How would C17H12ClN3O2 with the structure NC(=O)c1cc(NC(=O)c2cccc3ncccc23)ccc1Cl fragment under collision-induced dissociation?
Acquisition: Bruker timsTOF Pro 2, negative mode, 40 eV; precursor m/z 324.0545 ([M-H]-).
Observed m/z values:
128.0507 100
324.0551 17
245.0707 8
281.0519 6
CCS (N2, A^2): 177.0
